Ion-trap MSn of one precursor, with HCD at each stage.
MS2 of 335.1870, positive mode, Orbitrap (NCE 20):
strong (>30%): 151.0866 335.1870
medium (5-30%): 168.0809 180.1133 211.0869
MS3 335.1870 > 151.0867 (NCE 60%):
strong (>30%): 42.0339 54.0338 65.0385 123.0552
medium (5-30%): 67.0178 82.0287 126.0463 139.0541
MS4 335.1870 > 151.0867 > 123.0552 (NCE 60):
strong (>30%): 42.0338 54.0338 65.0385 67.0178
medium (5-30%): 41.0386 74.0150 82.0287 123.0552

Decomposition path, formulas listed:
C20H23N4O+ -(C12H12N2)-> C8H11N2O+ -(C2H4)-> C6H7N2O+
1. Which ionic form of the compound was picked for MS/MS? [M+H]+
2. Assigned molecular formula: C20H22N4O
3. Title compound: 4-[1-(1-ethyl-3,5-dimethyl-1H-pyrazole-4-carbonyl)-1,2,3,6-tetrahydropyridin-4-yl]benzonitrile
4. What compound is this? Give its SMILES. CCn1nc(C)c(C(=O)N2CC=C(c3ccc(C#N)cc3)CC2)c1C
